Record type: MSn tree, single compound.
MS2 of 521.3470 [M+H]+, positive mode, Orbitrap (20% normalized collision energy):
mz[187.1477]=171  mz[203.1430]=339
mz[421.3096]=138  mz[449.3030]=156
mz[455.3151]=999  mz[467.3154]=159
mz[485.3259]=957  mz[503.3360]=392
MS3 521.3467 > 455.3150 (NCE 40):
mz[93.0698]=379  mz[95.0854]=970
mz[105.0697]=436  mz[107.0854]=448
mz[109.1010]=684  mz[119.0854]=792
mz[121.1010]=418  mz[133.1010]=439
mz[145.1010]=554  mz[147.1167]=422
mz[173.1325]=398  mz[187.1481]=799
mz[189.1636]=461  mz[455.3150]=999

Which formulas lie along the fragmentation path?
C30H49O7+ -(CH6O3)-> C29H43O4+
Empirical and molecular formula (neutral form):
C30H48O7
What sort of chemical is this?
Lipids and lipid-like molecules / Prenol lipids
Which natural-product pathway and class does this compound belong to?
Terpenoids / Triterpenoids / Oleanane triterpenoids
Q: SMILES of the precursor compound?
CC1(C)CCC2(C(=O)O)C(O)CC3(C)C(=CCC4C5(C)CC(O)C(O)C(CO)(CO)C5CCC43C)C2C1
What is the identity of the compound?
Platicodigenin
Occurrence, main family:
Campanulaceae
